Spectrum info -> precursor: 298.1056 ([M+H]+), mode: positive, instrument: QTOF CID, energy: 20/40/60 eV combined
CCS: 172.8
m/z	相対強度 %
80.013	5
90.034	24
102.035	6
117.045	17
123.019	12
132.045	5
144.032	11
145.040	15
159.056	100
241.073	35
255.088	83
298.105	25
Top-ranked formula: C13H11N7O2
Label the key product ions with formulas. 123.019 C5H3N2O2+, 102.035 C7H4N+, 90.034 C6H4N+, 80.013 C4H2NO+
How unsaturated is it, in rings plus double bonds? 12
Best-matching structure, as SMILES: Cn1nnnc1-c1cccc(NC(=O)c2ccc(=O)[nH]n2)c1
